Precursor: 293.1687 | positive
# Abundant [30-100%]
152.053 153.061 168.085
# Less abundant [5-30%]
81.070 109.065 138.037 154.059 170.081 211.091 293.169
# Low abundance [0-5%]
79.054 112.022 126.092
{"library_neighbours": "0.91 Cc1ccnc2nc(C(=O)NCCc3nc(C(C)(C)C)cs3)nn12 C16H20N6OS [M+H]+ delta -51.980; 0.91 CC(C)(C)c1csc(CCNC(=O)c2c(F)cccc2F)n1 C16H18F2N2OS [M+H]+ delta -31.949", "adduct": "[M+H-H2O]+", "candidate_formulas": "C16H26N2O2S (+1.6 ppm), C15H28ClFO3 (+2.9 ppm), C21H23FO (-4.2 ppm), C15H31ClO2S (-4.3 ppm), C13H25ClF2N4 (-5.1 ppm); 25 CHNOPSFCl formulas within 10 ppm", "formula": "C16H26N2O2S", "fragments": "211.091 C10H15N2OS+; 168.085 C9H14NS+; 153.061 C8H11NS+; 152.053 C8H10NS+; 109.065 C7H9O+", "smiles": "CC(NC(=O)CC(C)(O)C1CC1)c1nc(C(C)(C)C)cs1", "instrument": "Bruker timsTOF Pro 2", "collision_energy": "20/40/60 eV combined", "ccs": "170.7"}
